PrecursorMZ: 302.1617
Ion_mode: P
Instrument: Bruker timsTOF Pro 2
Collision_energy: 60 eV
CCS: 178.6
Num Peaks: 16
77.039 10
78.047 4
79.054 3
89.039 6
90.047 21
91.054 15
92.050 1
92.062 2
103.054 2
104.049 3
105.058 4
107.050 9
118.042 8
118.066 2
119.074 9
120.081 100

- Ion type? [M+H]+
- Report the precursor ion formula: C15H20N5O2+
- Formula: C15H19N5O2
- What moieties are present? amide; benzene ring
- Structure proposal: c1cc(Cn2nc(C(N)=O)nc2CCC)ccc1C(=O)NC
